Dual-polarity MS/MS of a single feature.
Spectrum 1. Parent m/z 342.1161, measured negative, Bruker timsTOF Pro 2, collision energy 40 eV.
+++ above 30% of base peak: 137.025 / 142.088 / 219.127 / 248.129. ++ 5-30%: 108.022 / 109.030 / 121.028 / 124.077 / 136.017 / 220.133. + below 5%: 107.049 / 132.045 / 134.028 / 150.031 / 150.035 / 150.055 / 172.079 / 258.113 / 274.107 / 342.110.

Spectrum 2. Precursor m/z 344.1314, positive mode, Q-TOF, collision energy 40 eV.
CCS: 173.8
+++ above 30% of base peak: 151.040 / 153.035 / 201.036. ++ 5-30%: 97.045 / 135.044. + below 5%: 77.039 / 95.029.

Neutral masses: 343.1234 from 342.1161 as [M-H]-; 343.1241 from 344.1314 as [M+H]+.
- Which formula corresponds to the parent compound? C16H19F2NO5
- Propose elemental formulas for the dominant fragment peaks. from the [M+H]+ precursor, 201.036 C9H7F2O3+, 153.035 C8H6FO2+, 135.044 C8H7O2+
- Assigned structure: CC1CC(C(=O)O)CN(Cc2cc3c(cc2OC(F)F)OCO3)C1
